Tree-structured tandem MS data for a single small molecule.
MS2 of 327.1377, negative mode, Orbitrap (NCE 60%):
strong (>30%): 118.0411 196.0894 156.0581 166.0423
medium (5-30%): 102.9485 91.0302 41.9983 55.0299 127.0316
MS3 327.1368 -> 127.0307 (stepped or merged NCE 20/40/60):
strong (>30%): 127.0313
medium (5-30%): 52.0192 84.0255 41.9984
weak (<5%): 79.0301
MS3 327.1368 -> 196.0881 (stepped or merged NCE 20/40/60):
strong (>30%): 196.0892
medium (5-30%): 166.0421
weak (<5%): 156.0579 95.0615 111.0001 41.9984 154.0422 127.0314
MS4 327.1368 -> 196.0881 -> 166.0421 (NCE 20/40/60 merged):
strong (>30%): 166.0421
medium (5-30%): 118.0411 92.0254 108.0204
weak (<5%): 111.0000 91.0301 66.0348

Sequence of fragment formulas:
C16H16FN6O- -(C8H13FN4O)-> C8H3N2-
ADDUCT	[M-H]-
FORMULA	C16H17FN6O
SMILES	n1c(N(C)CC2CN(c3ccc(C#N)cn3)C2)[nH]c(=O)c(F)c1C
